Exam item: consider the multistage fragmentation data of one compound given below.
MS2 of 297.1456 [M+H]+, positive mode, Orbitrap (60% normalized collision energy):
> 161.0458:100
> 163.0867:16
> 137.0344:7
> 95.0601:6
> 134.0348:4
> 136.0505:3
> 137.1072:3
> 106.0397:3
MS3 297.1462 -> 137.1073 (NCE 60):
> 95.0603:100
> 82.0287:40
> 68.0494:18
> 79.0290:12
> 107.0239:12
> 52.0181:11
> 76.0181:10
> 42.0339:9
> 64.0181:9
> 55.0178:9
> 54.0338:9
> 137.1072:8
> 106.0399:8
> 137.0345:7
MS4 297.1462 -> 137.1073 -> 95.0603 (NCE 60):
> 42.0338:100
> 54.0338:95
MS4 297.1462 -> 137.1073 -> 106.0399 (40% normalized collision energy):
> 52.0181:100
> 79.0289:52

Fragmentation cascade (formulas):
C15H17N6O+ -(C7H4N4O)-> C8H13N2+ -(C3H6)-> C5H7N2+
Formula: C15H16N6O. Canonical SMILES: Cn1nc2c(c1C(=O)Nc1ccc3ncnn3c1)CCCC2.
